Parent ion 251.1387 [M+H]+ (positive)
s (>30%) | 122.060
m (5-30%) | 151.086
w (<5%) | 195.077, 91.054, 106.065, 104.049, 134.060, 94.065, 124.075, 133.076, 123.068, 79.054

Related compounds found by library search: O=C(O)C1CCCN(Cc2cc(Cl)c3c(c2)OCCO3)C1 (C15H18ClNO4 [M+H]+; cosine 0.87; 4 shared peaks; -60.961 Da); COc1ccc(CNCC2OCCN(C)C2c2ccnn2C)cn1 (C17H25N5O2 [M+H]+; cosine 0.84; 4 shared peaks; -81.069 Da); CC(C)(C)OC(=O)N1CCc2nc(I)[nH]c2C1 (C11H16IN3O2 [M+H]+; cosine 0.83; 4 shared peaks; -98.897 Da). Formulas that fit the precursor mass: C11H20F2N2S (-0.4 ppm), C13H18N2O3 (-1.3 ppm), C8H19ClN6O (+2.1 ppm), C7H19N6O2P (+2.9 ppm). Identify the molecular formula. C13H18N2O3. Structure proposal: C(C)(C)(C)OC(=O)N1CCc2[nH]c(=O)ccc2C1. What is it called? tert-Butyl 2-oxo-1,2,7,8-tetrahydro-1,6-naphthyridine-6(5H)-carboxylate. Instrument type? Orbitrap ID-X. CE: 60% (normalized).
